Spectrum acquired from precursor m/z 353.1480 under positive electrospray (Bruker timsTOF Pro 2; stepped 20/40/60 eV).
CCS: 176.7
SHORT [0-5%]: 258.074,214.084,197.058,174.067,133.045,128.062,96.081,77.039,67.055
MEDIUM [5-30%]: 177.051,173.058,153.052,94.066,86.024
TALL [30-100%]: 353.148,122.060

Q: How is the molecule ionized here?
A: [M+H]+
Q: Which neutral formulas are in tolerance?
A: C18H19F3N2O2 (+2.4 ppm), C16H24N4OS2 (+4.5 ppm), C13H20ClF3N6 (+4.9 ppm), C13H22F2N4O3S (+7.5 ppm), C23H19F3 (-9.0 ppm); 77 CHNOPSFCl formulas within 10 ppm
Q: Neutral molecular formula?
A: C18H19F3N2O2
Q: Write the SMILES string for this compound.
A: Cc1ccc(C(=O)N2CC(O)CC2c2cccc(C(F)(F)F)c2)n1C
